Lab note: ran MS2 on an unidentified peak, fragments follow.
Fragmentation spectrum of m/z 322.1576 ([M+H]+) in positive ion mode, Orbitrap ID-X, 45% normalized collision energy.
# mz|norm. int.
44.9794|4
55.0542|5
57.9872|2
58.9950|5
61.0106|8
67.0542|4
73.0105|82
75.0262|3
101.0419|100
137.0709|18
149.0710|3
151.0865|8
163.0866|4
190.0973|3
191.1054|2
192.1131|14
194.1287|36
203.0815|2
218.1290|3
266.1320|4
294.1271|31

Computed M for [M+H]+: 322.1576 - 1.0073 = 321.1503
The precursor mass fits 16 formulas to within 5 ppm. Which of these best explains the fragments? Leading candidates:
C11H24ClN7S +0.3 ppm, 65%
C9H20FN9OS +2.4 ppm, 90%
C16H23N3O2S -2.4 ppm, 100%
C9H23N9S2 -4.5 ppm, 72%
Best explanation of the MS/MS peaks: C16H23N3O2S (-2.4 ppm, RDBE 7).
Key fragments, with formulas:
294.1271 C14H20N3O2S+, loss of ethylene (C2H4)
194.1287 C10H16N3O+, loss of C6H8OS
192.1131 C10H14N3O+, loss of C6H10OS
151.0865 C8H11N2O+, loss of C8H13NOS
137.0709 C7H9N2O+, loss of C9H15NOS
101.0419 C5H9S+, loss of C11H15N3O2
73.0105 C3H5S+, loss of C13H19N3O2
61.0106 C2H5S+, loss of C14H19N3O2
58.9950 C2H3S+, loss of C14H21N3O2
Assigned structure COc1cncc(N2CCN(C(=O)C3(SC)CCC3)CC2)c1; molecular formula C16H23N3O2S.
